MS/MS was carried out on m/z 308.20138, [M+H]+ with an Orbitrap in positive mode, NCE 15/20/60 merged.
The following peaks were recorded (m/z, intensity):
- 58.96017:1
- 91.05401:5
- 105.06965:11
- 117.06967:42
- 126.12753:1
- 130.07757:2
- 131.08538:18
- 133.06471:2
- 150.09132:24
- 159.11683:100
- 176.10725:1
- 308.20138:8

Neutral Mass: 307.1936
Precursor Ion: C21H26NO+
Fragments: 159.11683 C12H15+; 150.09132 C9H12NO+; 131.08538 C10H11+; 117.06967 C9H9+; 105.06965 C8H9+
Diagnostic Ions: 91.05401 = benzyl/tropylium
Formula: C21H25NO
Rdbe: 10
Groups: amide, benzene ring
Smiles: CC(NC(=O)CCc1ccccc1)c1ccc2c(c1)CCCC2
